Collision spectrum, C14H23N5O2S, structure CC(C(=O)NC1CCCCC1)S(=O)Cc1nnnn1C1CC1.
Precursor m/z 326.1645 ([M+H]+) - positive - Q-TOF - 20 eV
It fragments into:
Major (above 30% of base peak): 141.0776	154.1235 [C9H16NO+]	155.1311	172.1340	202.0902 [C9H16NO2S+]. Moderate (5-30%): 74.0617 [C3H8NO+]	104.0169 [C3H6NOS+]	116.0172 [C4H6NOS+]	120.0125 [C3H6NO2S+]	124.0754 [C7H10NO+]	125.0839	155.0395 [C5H7N4S+]	156.1391 [C9H18NO+]	171.0339 [C5H7N4OS+]	173.0499 [C5H9N4OS+]	186.0953 [C9H16NOS+]	198.0949 [C10H16NOS+]	308.1546 [C14H22N5OS+]	326.1637 [C14H24N5O2S+]. Minor (below 5%): 226.0766 [C8H12N5OS+].
Ion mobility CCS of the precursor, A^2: 251.3
